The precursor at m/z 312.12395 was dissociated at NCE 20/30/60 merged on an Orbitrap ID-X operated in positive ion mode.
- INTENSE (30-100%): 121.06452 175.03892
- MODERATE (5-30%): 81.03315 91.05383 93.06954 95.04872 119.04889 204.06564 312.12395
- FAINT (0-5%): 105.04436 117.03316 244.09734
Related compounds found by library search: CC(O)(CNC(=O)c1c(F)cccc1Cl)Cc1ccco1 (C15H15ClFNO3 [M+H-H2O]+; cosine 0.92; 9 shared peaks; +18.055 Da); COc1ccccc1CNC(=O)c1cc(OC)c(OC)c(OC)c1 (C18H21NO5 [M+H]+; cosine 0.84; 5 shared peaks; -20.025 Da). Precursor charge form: [M+H-H2O]+. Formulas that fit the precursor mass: C11H17ClFN9 (-2.2 ppm), C18H19NO5 (+2.8 ppm), C16H24FNOS2 (-3.3 ppm), C16H16FN5O2 (-4.8 ppm); 22 CHNOPSFCl formulas within 5 ppm. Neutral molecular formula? C18H19NO5. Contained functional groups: amide, alcohol, methoxy, benzene ring, furan. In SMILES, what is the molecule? COc1cccc2cc(C(=O)NCC(C)(O)Cc3ccco3)oc12.
